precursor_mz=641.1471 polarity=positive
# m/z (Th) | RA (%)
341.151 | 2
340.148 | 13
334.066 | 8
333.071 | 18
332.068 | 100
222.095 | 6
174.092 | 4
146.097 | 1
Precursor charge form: [2M+Na]+. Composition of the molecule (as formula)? C13H15N3O4S. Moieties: amide, methoxy, morpholine, thiophene. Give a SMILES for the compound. COc1csc(C(=O)N2CCOCC2c2nnc(C)o2)c1. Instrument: Bruker timsTOF Pro 2. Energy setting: stepped 20/40/60 eV. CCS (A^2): 245.3.
